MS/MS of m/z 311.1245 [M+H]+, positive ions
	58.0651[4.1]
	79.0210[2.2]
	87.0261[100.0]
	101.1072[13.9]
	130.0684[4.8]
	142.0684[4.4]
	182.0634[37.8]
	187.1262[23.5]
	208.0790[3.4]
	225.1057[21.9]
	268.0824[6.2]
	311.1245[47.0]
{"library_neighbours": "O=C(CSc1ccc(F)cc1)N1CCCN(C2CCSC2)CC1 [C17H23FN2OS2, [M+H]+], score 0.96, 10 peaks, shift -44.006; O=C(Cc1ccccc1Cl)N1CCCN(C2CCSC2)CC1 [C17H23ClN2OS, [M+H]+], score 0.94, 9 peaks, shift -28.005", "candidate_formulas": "C12H18ClF3N4 (0.0 ppm), C15H22N2OS2 (-0.4 ppm), C14H24ClFO2S (+0.9 ppm), C15H14N6O2 (-1.9 ppm), C17H23ClOS (+4.5 ppm); 22 CHNOPSFCl formulas within 5 ppm", "formula": "C15H22N2OS2", "fragments": "225.1057 C11H17N2OS+, 187.1262 C9H19N2S+, 182.0634 C9H12NOS+, 101.1072 C5H13N2+, 87.0261 C4H7S+", "smiles": "O=C(Cc1ccsc1)N1CCCN(C2CCSC2)CC1", "instrument": "Orbitrap ID-X", "collision_energy": "30% (normalized)"}
